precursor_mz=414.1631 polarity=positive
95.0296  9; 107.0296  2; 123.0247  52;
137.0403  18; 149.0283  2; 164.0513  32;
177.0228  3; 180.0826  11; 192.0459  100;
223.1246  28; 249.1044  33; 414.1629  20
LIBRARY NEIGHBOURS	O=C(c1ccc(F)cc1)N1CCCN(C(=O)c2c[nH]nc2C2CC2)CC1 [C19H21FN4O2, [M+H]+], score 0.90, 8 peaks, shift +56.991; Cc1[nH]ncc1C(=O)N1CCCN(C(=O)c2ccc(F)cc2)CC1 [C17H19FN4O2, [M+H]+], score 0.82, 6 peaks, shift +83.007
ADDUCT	[M+H]+
FORMULA	C22H21F2N3O3
FRAGMENTS	223.1246 C12H16FN2O+; 192.0459 C10H7FNO2+; 137.0403 C8H6FO+; 95.0296 C6H4F+
SMILES	COc1ccc(F)c2[nH]c(C(=O)N3CCCN(C(=O)c4cccc(F)c4)CC3)cc12
INSTRUMENT	Bruker timsTOF Pro 2
COLLISION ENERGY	stepped 20/40/60 eV
CCS	193.7
